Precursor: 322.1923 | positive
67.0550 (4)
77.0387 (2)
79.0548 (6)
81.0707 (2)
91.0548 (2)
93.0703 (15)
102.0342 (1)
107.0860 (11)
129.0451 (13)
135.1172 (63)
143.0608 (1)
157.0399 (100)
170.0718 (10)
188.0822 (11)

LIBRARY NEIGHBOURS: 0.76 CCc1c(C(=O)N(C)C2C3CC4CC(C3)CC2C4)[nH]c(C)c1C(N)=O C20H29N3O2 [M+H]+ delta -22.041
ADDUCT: [M+H]+
CANDIDATE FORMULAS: C12H25ClFN7 (+1.9 ppm), C20H23N3O (+2.8 ppm), C14H25F2N3O3 (-4.3 ppm), C15H23F4N3 (+6.9 ppm), C13H20FN9 (+7.6 ppm); 16 CHNOPSFCl formulas within 10 ppm
FORMULA: C20H23N3O
FRAGMENTS: 188.0822 C10H10N3O+, 170.0718 C10H8N3+, 157.0399 C9H5N2O+, 135.1172 C10H15+, 129.0451 C8H5N2+, 107.0860 C8H11+, 93.0703 C7H9+, 79.0548 C6H7+
SMILES: CN(C(=O)c1cccc2nccnc12)C1C2CC3CC(C2)CC1C3
NAME: N-(adamantan-2-yl)-N-methylquinoxaline-5-carboxamide
INSTRUMENT: Bruker timsTOF Pro 2
COLLISION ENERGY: 40 eV
